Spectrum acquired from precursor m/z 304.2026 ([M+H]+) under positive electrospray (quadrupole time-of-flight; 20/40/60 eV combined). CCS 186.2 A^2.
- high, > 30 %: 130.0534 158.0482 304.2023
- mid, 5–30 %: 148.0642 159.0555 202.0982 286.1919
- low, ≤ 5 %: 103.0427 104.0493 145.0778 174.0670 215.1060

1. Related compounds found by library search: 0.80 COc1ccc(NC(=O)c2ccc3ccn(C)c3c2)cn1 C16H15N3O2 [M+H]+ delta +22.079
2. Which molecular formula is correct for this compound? C17H25N3O2
3. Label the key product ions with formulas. 159.0555 C9H7N2O+; 158.0482 C9H6N2O+; 130.0534 C8H6N2+
4. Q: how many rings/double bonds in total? 7
5. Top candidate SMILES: CCC(CC)CN(CC)C(=O)c1ccc2[nH]c(CO)nc2c1
